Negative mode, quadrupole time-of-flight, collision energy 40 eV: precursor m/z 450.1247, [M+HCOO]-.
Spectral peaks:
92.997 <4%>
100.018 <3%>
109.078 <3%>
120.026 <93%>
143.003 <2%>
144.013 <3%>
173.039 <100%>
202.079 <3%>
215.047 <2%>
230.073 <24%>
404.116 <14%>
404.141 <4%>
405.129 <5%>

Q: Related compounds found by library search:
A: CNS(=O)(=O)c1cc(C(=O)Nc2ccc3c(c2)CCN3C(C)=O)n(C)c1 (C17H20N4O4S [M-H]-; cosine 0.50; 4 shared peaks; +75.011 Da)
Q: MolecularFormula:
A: C18H20FN5O3S
Q: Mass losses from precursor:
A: CH2O2 (formic acid from the adduct) to 404.116
Q: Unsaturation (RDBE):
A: 11
Q: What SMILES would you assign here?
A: CNS(=O)(=O)c1cc(C(=O)NC(c2cccc(F)c2)c2nccn2C)n(C)c1
